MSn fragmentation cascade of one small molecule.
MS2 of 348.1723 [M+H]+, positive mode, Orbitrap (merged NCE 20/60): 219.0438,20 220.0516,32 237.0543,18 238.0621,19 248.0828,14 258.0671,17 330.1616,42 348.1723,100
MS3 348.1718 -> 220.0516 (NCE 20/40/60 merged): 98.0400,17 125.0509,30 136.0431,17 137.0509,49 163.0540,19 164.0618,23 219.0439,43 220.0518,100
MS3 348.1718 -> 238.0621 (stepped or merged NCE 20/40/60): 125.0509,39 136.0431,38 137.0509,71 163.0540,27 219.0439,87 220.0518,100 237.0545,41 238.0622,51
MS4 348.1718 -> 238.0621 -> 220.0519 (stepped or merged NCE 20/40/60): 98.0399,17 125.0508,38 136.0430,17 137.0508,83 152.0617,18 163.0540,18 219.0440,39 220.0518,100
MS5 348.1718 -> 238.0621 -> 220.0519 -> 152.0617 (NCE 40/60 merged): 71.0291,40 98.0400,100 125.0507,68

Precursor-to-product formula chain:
C18H23FN3O3+ -(C8H16O)-> C10H7FN3O2+
C18H23FN3O3+ -(C8H14)-> C10H9FN3O3+ -(H2O)-> C10H7FN3O2+
1. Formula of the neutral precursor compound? C18H22FN3O3
2. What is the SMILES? CCn1cc(C(=O)O)c(=O)c2c(N)c(F)c(NC3CCCCC3)cc21
